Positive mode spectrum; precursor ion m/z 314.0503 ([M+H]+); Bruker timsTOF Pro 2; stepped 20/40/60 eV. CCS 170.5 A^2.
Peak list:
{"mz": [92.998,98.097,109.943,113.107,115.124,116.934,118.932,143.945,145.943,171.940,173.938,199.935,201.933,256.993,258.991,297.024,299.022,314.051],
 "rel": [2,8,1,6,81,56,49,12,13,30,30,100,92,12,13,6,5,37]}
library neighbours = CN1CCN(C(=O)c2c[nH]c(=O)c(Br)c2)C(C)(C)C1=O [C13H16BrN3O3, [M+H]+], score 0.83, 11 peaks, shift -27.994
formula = C12H16BrN3O2
fragments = 199.935 C6H3BrNO2+; 171.940 C5H3BrNO+; 115.124 C6H15N2+
groups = amide, secondary amine, pyridine, piperazine, aryl bromide
name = 3-bromo-5-(3,5-dimethylpiperazine-1-carbonyl)-1,2-dihydropyridin-2-one
smiles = c1[nH]c(=O)c(Br)cc1C(=O)N1CC(C)NC(C)C1
